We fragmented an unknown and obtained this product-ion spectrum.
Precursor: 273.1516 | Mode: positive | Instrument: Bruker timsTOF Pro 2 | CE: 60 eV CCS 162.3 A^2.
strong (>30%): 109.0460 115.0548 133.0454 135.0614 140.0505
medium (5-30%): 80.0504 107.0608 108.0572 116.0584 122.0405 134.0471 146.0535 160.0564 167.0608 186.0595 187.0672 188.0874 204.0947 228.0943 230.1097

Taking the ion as [M+H]+, the neutral mass is 273.1516 - 1.0073 = 272.1443 Da.
Of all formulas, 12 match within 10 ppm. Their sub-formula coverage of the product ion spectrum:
C12H18F2N4O -2.0 ppm, 35%
C15H17FN4 +2.2 ppm, 95%
C7H21FN6O2S +4.6 ppm, 20%
Taking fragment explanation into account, C15H17FN4 ranks highest (+2.2 ppm; RDBE 9).
Observed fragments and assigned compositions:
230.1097 C13H13FN3+, loss of C2H5N
228.0943 C13H11FN3+, loss of C2H7N
204.0947 C11H11FN3+, loss of C4H7N
187.0672 C11H8FN2+, loss of C4H10N2
186.0595 C11H7FN2+, loss of C4H11N2
167.0608 C11H7N2+, loss of C4H11FN2
109.0460 C7H6F+, loss of C8H12N4; fluorobenzyl
108.0572 C5H6N3+, loss of C10H12FN
Suggested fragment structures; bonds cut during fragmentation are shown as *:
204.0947 *N(*)c1ncc(C)c(-c2ccccc2F)n1
187.0672 *c1ncc(C)c(-c2ccccc2F)n1
186.0595 *c1ncc(C)c(-c2ccccc2F)n1
167.0608 *c1ncc(C)c(-c2ccccc2*)n1
Hence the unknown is Cc1cnc(N2CCNCC2)nc1-c1ccccc1F, corresponding to C15H17FN4.
